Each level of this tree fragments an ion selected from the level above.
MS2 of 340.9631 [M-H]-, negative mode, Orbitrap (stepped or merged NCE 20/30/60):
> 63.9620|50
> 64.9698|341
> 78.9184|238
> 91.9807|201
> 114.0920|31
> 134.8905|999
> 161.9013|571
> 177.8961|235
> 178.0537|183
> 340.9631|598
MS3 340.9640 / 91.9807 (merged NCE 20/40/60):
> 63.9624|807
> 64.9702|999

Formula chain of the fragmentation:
C9H14BrN2O3S2-, minus C8H12BrNOS gives CH2NO2S-
1. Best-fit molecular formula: C9H15BrN2O3S2
2. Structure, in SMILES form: O=S(=O)(NCC(O)CC(C)C)c1sncc1Br
